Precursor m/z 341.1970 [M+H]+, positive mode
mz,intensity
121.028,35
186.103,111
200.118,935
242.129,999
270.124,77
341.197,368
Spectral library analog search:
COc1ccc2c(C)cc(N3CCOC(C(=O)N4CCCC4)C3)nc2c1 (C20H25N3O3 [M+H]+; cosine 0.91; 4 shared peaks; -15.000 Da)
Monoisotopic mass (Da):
340.1899
Which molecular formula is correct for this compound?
C19H24N4O2
Substance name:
2,4-dimethyl-7-[2-(pyrrolidine-1-carbonyl)morpholin-4-yl]-1,8-naphthyridine
What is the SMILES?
Cc1cc(C)c2ccc(N3CCOC(C(=O)N4CCCC4)C3)nc2n1
Instrument:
Orbitrap ID-X
Collision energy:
NCE 45%
